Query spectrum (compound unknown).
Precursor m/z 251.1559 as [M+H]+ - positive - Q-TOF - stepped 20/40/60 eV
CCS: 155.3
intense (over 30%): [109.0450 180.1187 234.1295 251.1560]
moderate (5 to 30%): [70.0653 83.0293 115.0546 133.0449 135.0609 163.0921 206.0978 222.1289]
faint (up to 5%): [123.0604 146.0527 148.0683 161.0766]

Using [M+H]+, the arithmetic 251.1559 - 1.0073 gives 250.1486 Da for M.
At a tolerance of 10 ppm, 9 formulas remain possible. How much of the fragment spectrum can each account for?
C14H19FN2O +1.9 ppm, 100%
C11H20F2N2O2 -2.6 ppm, 29%
C7H16F2N8 +8.1 ppm, 46%
On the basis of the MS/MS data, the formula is C14H19FN2O (+1.9 ppm; 6 rings and double bonds).
Annotated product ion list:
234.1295 C14H17FNO+, loss of ammonia (H3N)
222.1289 C13H17FNO+, loss of CH3N
180.1187 C11H15FN+, loss of C3H5NO
135.0609 C9H8F+, loss of C5H12N2O
109.0450 C7H6F+, loss of C7H14N2O; fluorobenzyl
Answer: 3-amino-1-{2-[(3-fluorophenyl)methyl]pyrrolidin-1-yl}propan-1-one; C14H19FN2O; NCCC(=O)N1CCCC1Cc1cccc(F)c1
